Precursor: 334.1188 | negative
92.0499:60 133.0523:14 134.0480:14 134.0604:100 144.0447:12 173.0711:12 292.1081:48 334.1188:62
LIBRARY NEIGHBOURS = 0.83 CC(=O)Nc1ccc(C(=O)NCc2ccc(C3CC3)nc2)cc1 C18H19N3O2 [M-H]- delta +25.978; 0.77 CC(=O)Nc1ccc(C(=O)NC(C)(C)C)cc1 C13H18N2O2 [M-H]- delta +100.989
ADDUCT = [M-H]-
NEUTRAL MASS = 335.1270
CANDIDATE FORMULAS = C11H21N5O5S (-0.8 ppm), C19H17N3O3 (-2.7 ppm), C10H19FN7O3P (-3.1 ppm); 29 CHNOPSFCl formulas within 5 ppm
FORMULA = C19H17N3O3
PRECURSOR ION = C19H16N3O3-
FRAGMENTS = 292.1081 C17H14N3O2-; 173.0711 C10H9N2O-; 144.0447 C9H6NO-; 134.0604 C8H8NO-; 134.0480 C7H6N2O-; 133.0523 C8H7NO-; 92.0499 C6H6N-
SMILES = CC(=O)Nc1ccc(C(=O)NCc2cncc(-c3ccco3)c2)cc1
INSTRUMENT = Orbitrap ID-X
COLLISION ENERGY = NCE 45
